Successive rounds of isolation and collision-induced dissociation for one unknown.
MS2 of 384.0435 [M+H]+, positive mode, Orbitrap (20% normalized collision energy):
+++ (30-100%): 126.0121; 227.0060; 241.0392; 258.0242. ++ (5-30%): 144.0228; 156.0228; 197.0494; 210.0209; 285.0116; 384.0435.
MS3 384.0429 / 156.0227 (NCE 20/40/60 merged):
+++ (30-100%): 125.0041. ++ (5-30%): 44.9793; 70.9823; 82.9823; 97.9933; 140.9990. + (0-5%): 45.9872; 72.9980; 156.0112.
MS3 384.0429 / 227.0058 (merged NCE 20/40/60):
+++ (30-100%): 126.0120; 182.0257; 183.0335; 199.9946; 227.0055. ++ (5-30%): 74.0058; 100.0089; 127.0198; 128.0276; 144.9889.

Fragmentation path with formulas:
C13H14N5O5S2+, minus C8H8N2O4S gives C5H6N3OS+
C13H14N5O5S2+, minus C6H7NO4 gives C7H7N4OS2+
{"formula": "C13H13N5O5S2", "class": "Organoheterocyclic compounds > Lactams > Beta lactams", "smiles": "CON=C(C(=O)NC1C(=O)N2C(C(=O)O)=CCSC12)c1csc(N)n1", "name": "ceftizoxime"}
